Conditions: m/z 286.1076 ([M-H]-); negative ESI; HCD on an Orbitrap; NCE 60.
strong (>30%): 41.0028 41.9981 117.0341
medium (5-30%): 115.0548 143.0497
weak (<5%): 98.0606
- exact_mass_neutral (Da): 287.1158
- Molecular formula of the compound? C16H17NO4
- Formula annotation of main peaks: 143.0497 C10H7O-, 41.9981 CNO-, 41.0028 C2HO-
- Diagnostic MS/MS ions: 41.9981 = cyanate
- Molecular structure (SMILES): O=C(O)CCCCNC(=O)c1occc1-c1ccccc1
